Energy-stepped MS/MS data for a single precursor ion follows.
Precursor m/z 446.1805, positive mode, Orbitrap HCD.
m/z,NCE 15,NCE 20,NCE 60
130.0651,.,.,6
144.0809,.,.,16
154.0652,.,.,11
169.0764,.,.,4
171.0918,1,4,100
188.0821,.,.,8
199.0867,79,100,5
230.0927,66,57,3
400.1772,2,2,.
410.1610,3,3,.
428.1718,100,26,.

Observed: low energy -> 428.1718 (C24H22N5O3+) base peak; high energy -> 171.0918 (C11H11N2+) base peak.
{"adduct": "[M+H]+", "fragments": "428.1718 C24H22N5O3+; 230.0927 C12H12N3O2+; 199.0867 C12H11N2O+; 171.0918 C11H11N2+; 154.0652 C11H8N+; 144.0809 C10H10N+", "formula": "C24H23N5O4", "name": "Fumiquinazoline a", "smiles": "CC1NC2N(C1=O)c1ccccc1C2(O)CC1C(=O)NC(C)c2nc3ccccc3c(=O)n21", "main_family": "Trichocomaceae"}
